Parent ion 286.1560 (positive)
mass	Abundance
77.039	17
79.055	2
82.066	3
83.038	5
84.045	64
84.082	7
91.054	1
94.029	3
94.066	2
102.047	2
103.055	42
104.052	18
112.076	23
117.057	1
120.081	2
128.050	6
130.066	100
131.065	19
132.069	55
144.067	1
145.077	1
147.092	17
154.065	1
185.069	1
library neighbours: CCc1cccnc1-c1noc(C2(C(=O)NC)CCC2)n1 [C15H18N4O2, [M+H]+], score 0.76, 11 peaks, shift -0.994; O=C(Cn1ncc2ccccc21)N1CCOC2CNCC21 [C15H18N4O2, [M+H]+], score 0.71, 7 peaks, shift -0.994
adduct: [M+H]+
formula: C16H19N3O2
fragments: 147.092 C9H11N2+; 132.069 C8H8N2+; 112.076 C6H10NO+; 103.055 C8H7+; 84.082 C5H10N+; 84.045 C4H6NO+; 83.038 C4H5NO+; 77.039 C6H5+
smiles: CCc1ccccc1-c1noc(C2CC(=O)N(CC)C2)n1
instrument: Bruker timsTOF Pro 2
collision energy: 60 eV
ccs: 175.8
